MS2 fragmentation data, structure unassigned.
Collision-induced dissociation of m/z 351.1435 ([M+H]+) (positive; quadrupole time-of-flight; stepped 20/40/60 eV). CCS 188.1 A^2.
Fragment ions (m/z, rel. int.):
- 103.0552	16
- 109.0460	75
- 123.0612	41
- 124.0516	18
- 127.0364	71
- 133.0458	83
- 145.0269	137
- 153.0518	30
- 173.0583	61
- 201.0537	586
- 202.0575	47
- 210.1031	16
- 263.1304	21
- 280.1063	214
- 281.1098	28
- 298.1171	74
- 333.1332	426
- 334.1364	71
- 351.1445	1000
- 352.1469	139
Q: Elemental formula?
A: C17H17F3N4O
Q: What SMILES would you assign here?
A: Cc1cc(NC(=O)c2ccc(C(C)C(F)(F)F)cc2)nn1CCC#N
